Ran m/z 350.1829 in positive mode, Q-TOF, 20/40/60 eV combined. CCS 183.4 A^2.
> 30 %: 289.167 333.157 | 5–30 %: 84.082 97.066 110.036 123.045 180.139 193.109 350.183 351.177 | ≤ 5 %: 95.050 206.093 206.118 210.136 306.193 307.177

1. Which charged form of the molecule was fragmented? [M+H]+
2. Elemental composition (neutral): C16H23N5O4
3. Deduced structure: CC1(C)CC1(C(=O)O)C(=O)N1CCC(n2cnc(C(N)=O)c2N)CC1
